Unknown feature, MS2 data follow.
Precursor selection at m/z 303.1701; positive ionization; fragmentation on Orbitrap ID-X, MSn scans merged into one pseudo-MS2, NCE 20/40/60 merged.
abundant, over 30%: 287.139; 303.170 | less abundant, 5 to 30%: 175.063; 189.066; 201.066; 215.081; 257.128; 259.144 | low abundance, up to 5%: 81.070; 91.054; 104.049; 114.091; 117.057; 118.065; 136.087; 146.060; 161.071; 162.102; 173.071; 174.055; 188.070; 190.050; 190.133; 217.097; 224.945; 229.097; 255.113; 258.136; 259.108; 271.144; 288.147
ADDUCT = [M+H]+
NEUTRAL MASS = 302.1630
PRECURSOR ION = C17H23N2O3+
FRAGMENTS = 287.139 C16H19N2O3+, 259.144 C15H19N2O2+, 257.128 C15H17N2O2+, 215.081 C12H11N2O2+, 201.066 C11H9N2O2+, 189.066 C10H9N2O2+, 175.063 C10H9NO2+, 174.055 C10H8NO2+
FORMULA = C17H22N2O3
RDBE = 8
GROUPS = alcohol; methoxy; benzene ring; pyridine; piperidine
SMILES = c1(N2CCC(CO)CC2)ccnc2cc(OC)c(OC)cc12
NAME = [1-(6,7-dimethoxyquinolin-4-yl)piperidin-4-yl]methanol
